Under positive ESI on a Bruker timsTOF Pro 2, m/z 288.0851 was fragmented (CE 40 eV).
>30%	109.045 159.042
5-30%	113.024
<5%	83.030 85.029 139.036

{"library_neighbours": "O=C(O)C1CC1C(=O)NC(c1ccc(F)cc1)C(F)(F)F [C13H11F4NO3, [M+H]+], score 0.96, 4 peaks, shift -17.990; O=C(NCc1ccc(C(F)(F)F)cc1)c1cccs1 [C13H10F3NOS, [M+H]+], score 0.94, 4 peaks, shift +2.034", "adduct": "[M+H]+", "candidate_formulas": "C10H22ClNO2S2 (-0.8 ppm), C13H12F3NO3 (+3.1 ppm), C7H13F3N5O2P (+6.7 ppm), C8H13N7O3S (-7.8 ppm), C9H19Cl2N3O3 (-8.8 ppm); 40 CHNOPSFCl formulas within 10 ppm", "formula": "C13H12F3NO3", "smiles": "O=C(O)C1CC1C(=O)NC(c1ccccc1)C(F)(F)F"}
